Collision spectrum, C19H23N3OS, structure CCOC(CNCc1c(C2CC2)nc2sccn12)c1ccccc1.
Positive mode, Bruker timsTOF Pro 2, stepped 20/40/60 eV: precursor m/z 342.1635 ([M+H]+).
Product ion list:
#m/e	I(rel)	Annotation
100.0095	0.07
105.0704	0.08	C8H9+
117.0579	0.06	C8H7N+
132.0815	0.08	C9H10N+
137.0177	0.14	C6H5N2S+
138.0380	0.07
165.0489	0.83	C8H9N2S+
177.0488	0.36	C9H9N2S+
342.1646	1.00	C19H24N3OS+
CCS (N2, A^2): 183.2
